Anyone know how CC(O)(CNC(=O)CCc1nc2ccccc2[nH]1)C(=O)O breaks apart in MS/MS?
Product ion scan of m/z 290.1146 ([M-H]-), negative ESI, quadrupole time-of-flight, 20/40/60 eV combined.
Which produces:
Masse 117.046 Int. 9 C7H5N2- / Masse 118.051 Int. 52 C4H8NO3- / Masse 130.053 Int. 17 C5H8NO3- / Masse 130.056 Int. 4 / Masse 143.062 Int. 70 C9H7N2- / Masse 145.077 Int. 4 C9H9N2- / Masse 170.072 Int. 5 C10H8N3- / Masse 171.056 Int. 37 C10H7N2O- / Masse 188.083 Int. 6 C10H10N3O- / Masse 189.066 Int. 22 / Masse 226.098 Int. 12 C13H12N3O- / Masse 244.109 Int. 36 C13H14N3O2- / Masse 290.115 Int. 100 C14H16N3O4-
Ion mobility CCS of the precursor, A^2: 164.7
